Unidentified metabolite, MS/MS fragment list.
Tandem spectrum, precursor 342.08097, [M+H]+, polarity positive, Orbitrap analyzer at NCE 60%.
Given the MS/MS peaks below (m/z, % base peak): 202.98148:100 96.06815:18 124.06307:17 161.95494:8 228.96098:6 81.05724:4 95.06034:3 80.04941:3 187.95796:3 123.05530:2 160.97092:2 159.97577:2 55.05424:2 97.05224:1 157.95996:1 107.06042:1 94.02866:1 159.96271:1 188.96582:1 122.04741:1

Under [M+H]+, neutral M equals 342.08097 - 1.0073 = 341.0737 Da.
The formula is C14H20BrN3O2 (-0.6 ppm, RDBE 6).
Diagnostic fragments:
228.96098 C7H6BrN2O2+, loss of C7H15N
202.98148 C6H8BrN2O+, loss of C8H13NO
124.06307 C6H8N2O+, loss of C8H13BrNO
96.06815 C5H8N2+, loss of C9H13BrNO2
95.06034 C5H7N2+, loss of C9H14BrNO2
81.05724 C5H7N+, loss of C9H14BrN2O2
Here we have 1-(5-bromo-1-methyl-2-oxo-1,2-dihydropyridin-4-yl)-3-{[1-(propan-2-yl)cyclopropyl]methyl}urea, C14H20BrN3O2, whose SMILES is n1(C)cc(Br)c(NC(=O)NCC2(C(C)C)CC2)cc1=O.
